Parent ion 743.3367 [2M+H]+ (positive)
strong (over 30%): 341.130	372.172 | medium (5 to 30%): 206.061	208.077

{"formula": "C20H22FN3O3", "fragments": "372.172 C20H23FN3O3+; 341.130 C19H18FN2O3+; 206.061 C11H9FNO2+", "smiles": "CNC(=O)c1ccc(C)c(NC(=O)c2ccc(N3CCOCC3)c(F)c2)c1", "instrument": "Bruker timsTOF Pro 2", "collision_energy": "20/40/60 eV combined", "ccs": "269.5"}
